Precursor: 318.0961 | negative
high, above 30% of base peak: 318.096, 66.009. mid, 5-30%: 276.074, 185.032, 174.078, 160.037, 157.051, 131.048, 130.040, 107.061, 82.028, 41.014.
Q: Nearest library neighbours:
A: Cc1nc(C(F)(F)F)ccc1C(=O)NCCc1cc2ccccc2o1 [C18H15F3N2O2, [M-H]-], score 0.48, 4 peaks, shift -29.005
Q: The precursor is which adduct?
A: [M-H]-
Q: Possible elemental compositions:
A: C15H12F3N5 (-3.5 ppm), C9H20ClF2N5OS (-3.6 ppm), C15H17F4NS (+5.0 ppm); 29 CHNOPSFCl formulas within 5 ppm
Q: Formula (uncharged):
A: C15H12F3N5
Q: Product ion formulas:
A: 174.078 C8H8N5-, 160.037 C7H5F3N-, 157.051 C8H5N4-, 131.048 C7H5N3-, 130.040 C7H4N3-
Q: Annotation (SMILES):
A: FC(F)(F)c1cccc(Nc2c3c(nc4ncnn24)CCC3)c1
Q: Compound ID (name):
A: N-(3-(trifluoromethyl)phenyl)-6,7-dihydro-5H-cyclopenta(d)(1,2,4)triazolo(1,5-a)pyrimidin-8-amine
Q: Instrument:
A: Orbitrap ID-X
Q: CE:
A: NCE 60%
